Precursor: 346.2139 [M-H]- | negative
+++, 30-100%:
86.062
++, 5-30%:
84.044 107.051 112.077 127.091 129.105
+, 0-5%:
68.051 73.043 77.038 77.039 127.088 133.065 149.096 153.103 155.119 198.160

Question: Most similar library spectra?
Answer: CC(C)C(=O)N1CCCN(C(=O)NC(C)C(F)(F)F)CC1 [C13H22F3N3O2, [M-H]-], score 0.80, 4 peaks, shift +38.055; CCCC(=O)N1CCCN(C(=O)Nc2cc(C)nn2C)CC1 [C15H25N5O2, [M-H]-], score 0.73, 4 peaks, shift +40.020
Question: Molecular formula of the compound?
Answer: C19H29N3O3
Question: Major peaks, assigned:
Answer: 198.160 C10H20N3O-, 129.105 C6H13N2O-, 112.077 C6H10NO-, 107.051 C7H7O-, 86.062 C4H8NO-, 84.044 C4H6NO-, 77.039 C6H5-
Question: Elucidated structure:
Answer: CC(=O)N1CCN(CCNC(=O)C(C)(C)Cc2ccc(O)cc2)CC1
Question: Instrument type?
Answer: Bruker timsTOF Pro 2
Question: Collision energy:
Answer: 60 eV
Question: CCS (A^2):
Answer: 184.4
